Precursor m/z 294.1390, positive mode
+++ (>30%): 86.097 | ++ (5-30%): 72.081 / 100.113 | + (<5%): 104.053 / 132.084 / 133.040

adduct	[M+H]+
candidate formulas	C10H20FN5O2S (-1.5 ppm), C13H19N5OS (+2.4 ppm), C10H17F2N5O3 (+6.1 ppm); 22 CHNOPSFCl formulas within 10 ppm
formula	C13H19N5OS
rdbe	7
smiles	CCN(CC)CCSc1nnnn1-c1ccc(O)cc1
instrument	Bruker timsTOF Pro 2
collision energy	40 eV
ccs	168.5
